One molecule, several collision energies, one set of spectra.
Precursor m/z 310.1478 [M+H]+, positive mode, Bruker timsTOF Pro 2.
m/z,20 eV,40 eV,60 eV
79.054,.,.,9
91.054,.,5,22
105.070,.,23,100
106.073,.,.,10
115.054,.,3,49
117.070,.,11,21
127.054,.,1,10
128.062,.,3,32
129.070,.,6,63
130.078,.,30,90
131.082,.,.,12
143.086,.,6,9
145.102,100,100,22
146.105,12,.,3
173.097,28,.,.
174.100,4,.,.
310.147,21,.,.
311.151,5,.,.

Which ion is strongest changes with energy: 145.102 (C11H13+) at the low end, 105.070 (C8H9+) at the high end.
- Write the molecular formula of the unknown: C16H23NO3S
- Molecular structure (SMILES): Cc1cc(C)cc(C2(C(=O)NCCCS(C)(=O)=O)CC2)c1
